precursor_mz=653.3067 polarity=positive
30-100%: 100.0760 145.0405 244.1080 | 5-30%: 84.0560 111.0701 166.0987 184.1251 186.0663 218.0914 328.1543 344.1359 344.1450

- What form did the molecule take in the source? [2M+H]+
- Write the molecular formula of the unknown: C16H18N6O2
- Which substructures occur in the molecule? amide, methoxy, benzene ring, pyrrolidine, pyrazole
- Can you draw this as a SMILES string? c1ccc2[nH]nc(C(=O)N3CC(OC)CC3c3nncn3C)c2c1
- Name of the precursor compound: 3-[(2S,4R)-4-methoxy-2-(4-methyl-4H-1,2,4-triazol-3-yl)pyrrolidine-1-carbonyl]-1H-indazole
- MS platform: Bruker timsTOF Pro 2
- CE: 60 eV
- CCS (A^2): 239.2
